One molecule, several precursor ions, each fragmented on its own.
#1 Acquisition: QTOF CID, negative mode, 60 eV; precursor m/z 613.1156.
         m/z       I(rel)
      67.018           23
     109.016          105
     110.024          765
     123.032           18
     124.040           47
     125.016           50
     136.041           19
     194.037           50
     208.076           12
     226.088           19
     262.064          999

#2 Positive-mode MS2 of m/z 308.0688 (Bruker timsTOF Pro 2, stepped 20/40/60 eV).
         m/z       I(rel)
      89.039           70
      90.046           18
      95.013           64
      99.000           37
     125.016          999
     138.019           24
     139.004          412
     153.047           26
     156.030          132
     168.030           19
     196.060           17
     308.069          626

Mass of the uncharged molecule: 307.0614 from 613.1156 as [2M-H]-, 307.0615 from 308.0688 as [M+H]+.
State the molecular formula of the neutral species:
C15H14ClNO4
Which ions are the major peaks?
from the [2M-H]- precursor, 262.064 C14H13ClNO2-, 194.037 C10H9ClNO-, 125.016 C7H6Cl-, 124.040 C6H6NO2-, 110.024 C5H4NO2-
Report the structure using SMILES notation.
O=C(O)c1ccc(C(=O)NCCCc2ccccc2Cl)o1
